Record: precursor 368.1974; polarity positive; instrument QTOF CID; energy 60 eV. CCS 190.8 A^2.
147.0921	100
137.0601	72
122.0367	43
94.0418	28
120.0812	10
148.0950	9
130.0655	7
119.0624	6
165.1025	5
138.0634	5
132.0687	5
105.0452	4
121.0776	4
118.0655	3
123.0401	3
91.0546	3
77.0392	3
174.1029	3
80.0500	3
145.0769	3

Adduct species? [M+H]+
Neutral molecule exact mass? 367.1896
State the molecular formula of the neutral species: C21H25N3O3
Fragment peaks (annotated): 147.0921 C9H11N2+, 137.0601 C8H9O2+, 120.0812 C8H10N+
Structure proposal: COc1cc(CN(C(=O)c2cc(N3CCCC3)ccn2)C2CC2)ccc1O
Substance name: N-cyclopropyl-N-[(4-hydroxy-3-methoxyphenyl)methyl]-4-(pyrrolidin-1-yl)pyridine-2-carboxamide
